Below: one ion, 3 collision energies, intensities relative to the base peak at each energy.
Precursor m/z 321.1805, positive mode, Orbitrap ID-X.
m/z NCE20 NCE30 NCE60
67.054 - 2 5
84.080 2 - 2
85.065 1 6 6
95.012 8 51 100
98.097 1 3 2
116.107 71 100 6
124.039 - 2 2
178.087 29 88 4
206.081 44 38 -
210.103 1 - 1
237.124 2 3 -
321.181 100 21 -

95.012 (C5H3O2+) becomes the base peak at high energy, while 321.181 (C17H25N2O4+) holds that role at low energy.
Note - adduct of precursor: [M+H]+. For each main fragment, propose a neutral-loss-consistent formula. 206.081 C11H12NO3+; 178.087 C10H12NO2+; 116.107 C6H14NO+; 95.012 C5H3O2+. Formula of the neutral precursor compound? C17H24N2O4. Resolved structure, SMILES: CN(CC1CCCO1)C(=O)C1CCN(C(=O)c2ccoc2)CC1.
